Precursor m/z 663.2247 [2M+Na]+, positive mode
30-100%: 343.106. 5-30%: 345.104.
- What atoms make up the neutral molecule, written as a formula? C14H19F3N2OS
- Key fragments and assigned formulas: 343.106 C14H19F3N2NaOS+
- Which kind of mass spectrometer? Bruker timsTOF Pro 2
- Energy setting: 40 eV
- Collision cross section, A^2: 242.6
